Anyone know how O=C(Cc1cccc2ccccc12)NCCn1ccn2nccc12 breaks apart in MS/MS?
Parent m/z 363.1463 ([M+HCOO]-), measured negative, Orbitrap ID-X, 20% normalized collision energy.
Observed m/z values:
m/z  height  Ion
44.9978  999
141.0706  323  C11H9-
317.1404  315  C19H17N4O-
106.0407  76  C5H4N3-
